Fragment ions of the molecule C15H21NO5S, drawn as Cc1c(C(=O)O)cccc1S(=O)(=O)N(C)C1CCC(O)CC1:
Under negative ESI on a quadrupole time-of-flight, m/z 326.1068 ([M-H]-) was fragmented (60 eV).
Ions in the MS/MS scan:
63.963	100
64.971	87
91.056	79
92.989	33
93.996	45
120.081	31
137.006	36
184.043	48
CCS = 176.9
